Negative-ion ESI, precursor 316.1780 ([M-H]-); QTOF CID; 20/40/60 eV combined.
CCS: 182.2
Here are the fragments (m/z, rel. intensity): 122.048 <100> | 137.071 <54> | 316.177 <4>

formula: C16H23N5O2
smiles: COc1ncc(C)cc1NC(=O)NCCc1c(C)nn(C)c1C
name: 1-(2-methoxy-5-methylpyridin-3-yl)-3-[2-(1,3,5-trimethyl-1H-pyrazol-4-yl)ethyl]urea
